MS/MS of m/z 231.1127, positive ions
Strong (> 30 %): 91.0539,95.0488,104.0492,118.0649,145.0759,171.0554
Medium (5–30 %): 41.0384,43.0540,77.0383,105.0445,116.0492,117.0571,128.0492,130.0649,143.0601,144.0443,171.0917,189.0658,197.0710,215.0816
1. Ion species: [M+H]+
2. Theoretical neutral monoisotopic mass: 230.1055
3. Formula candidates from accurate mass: C13H14N2O2 (-0.5 ppm), C10H18ClF3 (+2.2 ppm), C8H15ClN6 (+3.3 ppm), C6H14N8S (-3.4 ppm); 6 CHNOPSFCl formulas within 5 ppm
4. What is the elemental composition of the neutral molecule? C13H14N2O2
5. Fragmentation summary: 189.0658 C10H9N2O2+; 171.0917 C11H11N2+; 171.0554 C10H7N2O+; 145.0759 C9H9N2+; 128.0492 C9H6N+; 77.0383 C6H5+; 43.0540 C3H7+; 41.0384 C3H5+
6. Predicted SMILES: CC(C)c1c(C(=O)O)cnn1-c1ccccc1
7. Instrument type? Orbitrap ID-X
8. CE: 60% (normalized)
